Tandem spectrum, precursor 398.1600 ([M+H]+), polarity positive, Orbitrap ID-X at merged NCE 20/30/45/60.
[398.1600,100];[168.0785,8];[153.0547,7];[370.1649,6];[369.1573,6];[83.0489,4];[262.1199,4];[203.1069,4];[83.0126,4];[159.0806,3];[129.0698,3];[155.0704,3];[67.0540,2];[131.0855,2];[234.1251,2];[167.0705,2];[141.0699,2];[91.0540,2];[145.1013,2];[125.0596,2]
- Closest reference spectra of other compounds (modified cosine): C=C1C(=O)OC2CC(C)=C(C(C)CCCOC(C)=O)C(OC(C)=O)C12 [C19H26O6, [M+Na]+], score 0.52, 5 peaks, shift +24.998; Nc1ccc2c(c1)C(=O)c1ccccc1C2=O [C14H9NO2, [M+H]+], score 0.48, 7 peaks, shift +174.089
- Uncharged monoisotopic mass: 397.1525
- What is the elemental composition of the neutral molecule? C22H23NO6
- What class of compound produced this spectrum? Nitrobenzenes
- Notes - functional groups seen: methoxy; nitro; benzene ring
- Molecule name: Aureothin
- Compound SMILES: COc1oc(C2CC(=CC(C)=Cc3ccc([N+](=O)[O-])cc3)CO2)c(C)c(=O)c1C
- Most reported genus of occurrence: Streptomyces
